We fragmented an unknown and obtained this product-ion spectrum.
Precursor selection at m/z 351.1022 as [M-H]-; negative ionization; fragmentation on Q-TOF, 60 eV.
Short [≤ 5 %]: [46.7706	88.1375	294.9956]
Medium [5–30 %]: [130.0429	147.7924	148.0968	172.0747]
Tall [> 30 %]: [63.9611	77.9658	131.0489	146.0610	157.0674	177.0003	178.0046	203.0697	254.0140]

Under [M-H]-, neutral M equals 351.1022 + 1.0073 = 352.1095 Da.
At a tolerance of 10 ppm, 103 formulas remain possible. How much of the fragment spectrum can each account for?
C16H20N2O5S +0.5 ppm, 97%
C13H21FN2O6S -2.7 ppm, 90%
C10H21N6O4PS +3.5 ppm, 91%
We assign C16H20N2O5S, which fits the MS/MS peaks best (+0.5 ppm; RDBE = 8).
Fragment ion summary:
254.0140 C10H8NO5S-, loss of C6H11N
177.0003 C9H5O2S-, loss of C7H14N2O3
157.0674 C11H9O-, loss of C5H10N2O4S
131.0489 C9H7O-, loss of C7H12N2O4S
130.0429 C9H6O-, loss of C7H13N2O4S
77.9658 NO2S-, loss of C16H19NO3
63.9611 O2S-, loss of C16H19N2O3
Answer: C16H20N2O5S, CCOC(=O)c1oc2ccc(S(=O)(=O)NC3CCNC3)cc2c1C
